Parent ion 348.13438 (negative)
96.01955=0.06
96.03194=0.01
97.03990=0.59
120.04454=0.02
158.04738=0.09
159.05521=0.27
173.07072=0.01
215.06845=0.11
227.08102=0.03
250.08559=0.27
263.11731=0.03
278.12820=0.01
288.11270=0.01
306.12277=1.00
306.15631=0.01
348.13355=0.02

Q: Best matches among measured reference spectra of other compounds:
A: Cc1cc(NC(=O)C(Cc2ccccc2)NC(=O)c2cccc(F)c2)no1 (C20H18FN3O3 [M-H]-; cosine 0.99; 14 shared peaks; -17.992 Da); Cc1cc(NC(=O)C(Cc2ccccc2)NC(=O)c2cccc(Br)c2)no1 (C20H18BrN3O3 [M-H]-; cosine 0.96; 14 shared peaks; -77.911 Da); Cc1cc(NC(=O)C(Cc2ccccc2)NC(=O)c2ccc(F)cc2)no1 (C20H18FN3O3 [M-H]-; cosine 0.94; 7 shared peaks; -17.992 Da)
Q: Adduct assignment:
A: [M-H]-
Q: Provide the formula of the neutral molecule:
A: C20H19N3O3
Q: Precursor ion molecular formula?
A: C20H18N3O3-
Q: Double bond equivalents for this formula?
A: 13
Q: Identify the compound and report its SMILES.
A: Cc1cc(NC(=O)C(Cc2ccccc2)NC(=O)c2ccccc2)no1
Q: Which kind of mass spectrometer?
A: Orbitrap ID-X
Q: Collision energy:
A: 20% (normalized)
